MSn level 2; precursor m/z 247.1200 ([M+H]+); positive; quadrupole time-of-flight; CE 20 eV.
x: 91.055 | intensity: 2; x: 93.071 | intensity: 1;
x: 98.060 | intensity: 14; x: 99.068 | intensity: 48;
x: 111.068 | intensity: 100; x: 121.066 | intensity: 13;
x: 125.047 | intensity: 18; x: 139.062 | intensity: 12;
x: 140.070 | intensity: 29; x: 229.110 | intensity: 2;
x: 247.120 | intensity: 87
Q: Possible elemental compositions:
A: C10H19N2O3P (-2.5 ppm), C11H19ClN2O2 (-3.2 ppm), C12H14N4O2 (+4.3 ppm); 12 CHNOPSFCl formulas within 10 ppm
Q: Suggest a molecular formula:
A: C12H14N4O2
Q: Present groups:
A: amide; benzene ring
Q: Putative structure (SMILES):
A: Cc1ccc(OCC(=O)Nc2nncn2C)cc1
